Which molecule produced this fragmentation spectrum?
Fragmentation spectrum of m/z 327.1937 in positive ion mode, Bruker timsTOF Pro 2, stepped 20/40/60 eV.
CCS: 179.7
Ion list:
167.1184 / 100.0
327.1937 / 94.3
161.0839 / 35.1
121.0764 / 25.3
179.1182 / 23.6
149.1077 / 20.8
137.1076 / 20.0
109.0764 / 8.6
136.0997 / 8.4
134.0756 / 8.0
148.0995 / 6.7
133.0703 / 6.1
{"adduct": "[M+H]+", "formula": "C17H22N6O", "smiles": "CCn1ccnc1C1OCCC1CNc1nnc(C)c(C)c1C#N"}
